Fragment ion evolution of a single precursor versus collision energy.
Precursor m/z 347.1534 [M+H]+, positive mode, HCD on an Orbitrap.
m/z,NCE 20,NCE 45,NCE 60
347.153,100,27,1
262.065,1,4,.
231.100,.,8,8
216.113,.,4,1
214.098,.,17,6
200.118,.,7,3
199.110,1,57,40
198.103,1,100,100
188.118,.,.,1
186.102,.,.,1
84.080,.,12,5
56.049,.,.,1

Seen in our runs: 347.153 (C17H23N4O2S+) tops the low-energy scan, 198.103 (C12H12N3+) tops the high-energy scan.
FORMULA	C17H22N4O2S
SMILES	Cc1cc(C)nc(Nc2ccc(S(=O)(=O)N3CCCCC3)cc2)n1
